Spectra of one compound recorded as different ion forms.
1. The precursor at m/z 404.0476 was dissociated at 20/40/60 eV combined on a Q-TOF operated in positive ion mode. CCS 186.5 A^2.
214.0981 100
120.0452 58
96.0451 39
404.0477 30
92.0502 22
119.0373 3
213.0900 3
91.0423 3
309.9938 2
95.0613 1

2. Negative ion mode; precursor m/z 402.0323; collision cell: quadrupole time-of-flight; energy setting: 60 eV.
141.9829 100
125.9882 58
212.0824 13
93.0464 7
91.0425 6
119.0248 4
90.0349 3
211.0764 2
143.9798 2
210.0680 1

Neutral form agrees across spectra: 403.0403 from 404.0476 as [M+H]+, 403.0396 from 402.0323 as [M-H]-.
Q: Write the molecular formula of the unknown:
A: C18H14ClN3O4S
Q: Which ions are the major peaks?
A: from the [M-H]- precursor, 212.0824 C12H10N3O-, 119.0248 C6H3N2O-, 93.0464 C5H5N2-, 91.0425 C6H5N-, 90.0349 C6H4N-
Q: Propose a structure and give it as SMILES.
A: O=C(Nc1ccncc1)c1cccc(NS(=O)(=O)c2cccc(Cl)c2O)c1
